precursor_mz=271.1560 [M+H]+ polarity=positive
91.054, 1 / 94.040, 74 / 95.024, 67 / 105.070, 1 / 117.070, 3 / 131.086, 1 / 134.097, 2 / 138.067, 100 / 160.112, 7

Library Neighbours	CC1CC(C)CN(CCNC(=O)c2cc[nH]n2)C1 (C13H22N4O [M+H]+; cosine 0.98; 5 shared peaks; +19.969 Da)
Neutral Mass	270.1481
Candidate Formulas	C12H19FN4O2 (-1.8 ppm), C15H18N4O (+2.5 ppm), C11H23FO6 (+3.2 ppm), C10H18F4N4 (+7.3 ppm), C10H24FN2O3P (-7.9 ppm); 15 CHNOPSFCl formulas within 10 ppm
Formula	C15H18N4O
Fragments	138.067 C6H8N3O+; 95.024 C4H3N2O+; 94.040 C4H4N3+
Name	N-[2-(1,2,3,4-tetrahydroisoquinolin-2-yl)ethyl]-1H-pyrazole-3-carboxamide
Smiles	c1cc(C(=O)NCCN2CCc3ccccc3C2)n[nH]1
Instrument	Bruker timsTOF Pro 2
Collision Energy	40 eV
Ccs	163.3
